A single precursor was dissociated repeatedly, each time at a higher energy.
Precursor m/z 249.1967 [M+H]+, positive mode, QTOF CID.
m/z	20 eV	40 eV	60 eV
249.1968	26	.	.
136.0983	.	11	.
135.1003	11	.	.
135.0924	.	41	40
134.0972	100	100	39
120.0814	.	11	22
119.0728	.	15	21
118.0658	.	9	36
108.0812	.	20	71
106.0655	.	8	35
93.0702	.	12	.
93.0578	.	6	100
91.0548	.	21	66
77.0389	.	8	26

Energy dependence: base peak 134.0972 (C9H12N+) at low CE -> 93.0578 (C6H7N+) at high CE.
{"fragments": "135.0924 C8H11N2+, 134.0972 C9H12N+, 120.0814 C8H10N+, 119.0728 C8H9N+, 118.0658 C8H8N+, 108.0812 C7H10N+, 106.0655 C7H8N+, 93.0702 C7H9+", "formula": "C15H24N2O", "name": "N-{[3-(dimethylamino)phenyl]methyl}-4-methylpentanamide", "smiles": "CC(C)CCC(=O)NCc1cccc(N(C)C)c1"}
